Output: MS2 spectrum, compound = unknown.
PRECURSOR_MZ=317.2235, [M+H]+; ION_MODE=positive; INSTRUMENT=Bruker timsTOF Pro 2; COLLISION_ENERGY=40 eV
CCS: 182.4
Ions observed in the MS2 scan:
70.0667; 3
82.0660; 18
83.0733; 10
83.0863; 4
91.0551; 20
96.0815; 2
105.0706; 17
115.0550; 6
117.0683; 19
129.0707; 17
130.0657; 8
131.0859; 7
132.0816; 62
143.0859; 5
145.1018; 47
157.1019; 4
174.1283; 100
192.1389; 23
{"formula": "C19H28N2O2", "rdbe": "7", "groups": "alcohol, urea, benzene ring, piperidine", "smiles": "c1cccc(C2(CO)CCN(C(=O)NC3CCCCC3)CC2)c1"}
